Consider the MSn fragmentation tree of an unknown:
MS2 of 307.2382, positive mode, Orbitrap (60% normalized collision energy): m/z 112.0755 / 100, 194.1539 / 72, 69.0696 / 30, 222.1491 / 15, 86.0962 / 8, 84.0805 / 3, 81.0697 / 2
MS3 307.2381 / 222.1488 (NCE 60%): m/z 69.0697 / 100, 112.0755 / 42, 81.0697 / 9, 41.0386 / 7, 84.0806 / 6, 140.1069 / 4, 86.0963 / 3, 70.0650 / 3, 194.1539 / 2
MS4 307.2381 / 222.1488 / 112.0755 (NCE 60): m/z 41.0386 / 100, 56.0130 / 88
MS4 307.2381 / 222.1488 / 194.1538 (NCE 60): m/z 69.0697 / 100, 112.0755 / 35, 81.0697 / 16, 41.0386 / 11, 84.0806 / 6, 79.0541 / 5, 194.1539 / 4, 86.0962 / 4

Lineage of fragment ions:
C18H31N2O2+, minus C5H11N gives C13H20NO2+, minus C7H10O gives C6H10NO+
C18H31N2O2+, minus C5H11N gives C13H20NO2+, minus CO gives C12H20NO+
{"adduct": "[M+H]+", "formula": "C18H30N2O2", "smiles": "O=C(C1CCC(C(=O)N2CCCCC2)CC1)N1CCCCC1"}
